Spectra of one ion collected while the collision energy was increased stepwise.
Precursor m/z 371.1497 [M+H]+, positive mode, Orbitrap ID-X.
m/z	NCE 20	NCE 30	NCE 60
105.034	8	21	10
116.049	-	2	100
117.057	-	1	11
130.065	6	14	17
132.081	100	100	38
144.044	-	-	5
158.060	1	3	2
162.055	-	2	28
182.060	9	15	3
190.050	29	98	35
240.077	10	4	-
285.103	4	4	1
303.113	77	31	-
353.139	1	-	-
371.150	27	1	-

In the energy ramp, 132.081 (C9H10N+) starts as the base peak and 116.049 (C8H6N+) ends as it.
Assign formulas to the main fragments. 303.113 C19H15N2O2+; 132.081 C9H10N+; 130.065 C9H8N+; 117.057 C8H7N+; 116.049 C8H6N+. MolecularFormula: C22H18N4O2. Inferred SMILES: O=C(c1coc(-c2ccccc2)n1)N1CC(n2cccn2)Cc2ccccc21.
